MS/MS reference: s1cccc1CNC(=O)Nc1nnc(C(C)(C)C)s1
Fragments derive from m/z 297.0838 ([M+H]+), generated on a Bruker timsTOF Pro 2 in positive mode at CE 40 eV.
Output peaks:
+++ [over 30%]	158.0752 [C6H12N3S+], 97.0117 [C5H5S+], 102.0131 [C2H4N3S+]
++ [5 to 30%]	184.0547 [C7H10N3OS+], 127.9920 [C3H2N3OS+], 143.0520, 75.0022, 116.0541
+ [up to 5%]	141.0487 [C6H9N2S+]
